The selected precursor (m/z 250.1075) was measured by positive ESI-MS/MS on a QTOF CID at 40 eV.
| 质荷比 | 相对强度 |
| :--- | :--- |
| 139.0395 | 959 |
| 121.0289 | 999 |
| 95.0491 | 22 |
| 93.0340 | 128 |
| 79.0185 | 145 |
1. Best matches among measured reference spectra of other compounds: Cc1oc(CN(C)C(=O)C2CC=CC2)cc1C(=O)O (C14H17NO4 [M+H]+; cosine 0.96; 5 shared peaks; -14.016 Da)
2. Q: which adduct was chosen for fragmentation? [M+H]+
3. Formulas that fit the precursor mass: C13H15NO4 (+0.5 ppm), C10H16FNO5 (-4.1 ppm), C14H11N5 (-4.9 ppm), C8H15F4NO3 (+5.7 ppm), C14H16FNS (+5.9 ppm); 10 CHNOPSFCl formulas within 10 ppm
4. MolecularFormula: C13H15NO4
5. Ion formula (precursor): C13H16NO4+
6. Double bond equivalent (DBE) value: 7
7. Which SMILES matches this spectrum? Cc1oc(CNC(=O)C2CC=CC2)cc1C(=O)O
